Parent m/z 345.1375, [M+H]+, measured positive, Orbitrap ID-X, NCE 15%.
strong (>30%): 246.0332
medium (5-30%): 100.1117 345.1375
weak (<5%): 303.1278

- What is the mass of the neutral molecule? 344.1307
- Ion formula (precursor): C17H21N4O2S+
- What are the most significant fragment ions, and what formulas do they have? 246.0332 C11H8N3O2S+, 100.1117 C6H14N+
- What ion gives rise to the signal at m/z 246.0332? C11H8N3O2S+
- The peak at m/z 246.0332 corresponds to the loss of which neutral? C6H13N
- Predicted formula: C17H20N4O2S
- Ring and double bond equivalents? 10
- Functional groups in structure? amide; pyridine; piperidine
- Top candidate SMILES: N1(C(=O)c2snc(-c3ccccn3)c2NC(C)=O)CCC(C)CC1
- Any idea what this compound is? N-[5-(4-METHYLPIPERIDINE-1-CARBONYL)-3-(PYRIDIN-2-YL)-1,2-THIAZOL-4-YL]ACETAMIDE
